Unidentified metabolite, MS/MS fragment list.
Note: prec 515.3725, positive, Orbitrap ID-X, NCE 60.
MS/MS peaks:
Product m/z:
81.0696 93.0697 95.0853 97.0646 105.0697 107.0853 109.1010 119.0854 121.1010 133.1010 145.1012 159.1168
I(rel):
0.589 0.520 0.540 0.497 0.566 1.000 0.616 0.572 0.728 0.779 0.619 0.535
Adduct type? [M+H]+
Neutral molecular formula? C32H50O5
Proper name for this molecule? Alisol B 23-acetate
SMILES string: CC(=O)OC(CC(C)C1=C2CC(O)C3C4(C)CCC(=O)C(C)(C)C4CCC3(C)C2(C)CC1)C1OC1(C)C
